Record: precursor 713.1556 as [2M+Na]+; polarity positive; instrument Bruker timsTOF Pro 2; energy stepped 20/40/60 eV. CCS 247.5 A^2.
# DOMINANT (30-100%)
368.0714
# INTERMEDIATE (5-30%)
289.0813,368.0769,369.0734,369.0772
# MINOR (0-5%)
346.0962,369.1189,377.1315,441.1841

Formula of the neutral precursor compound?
C13H19N3O4S2
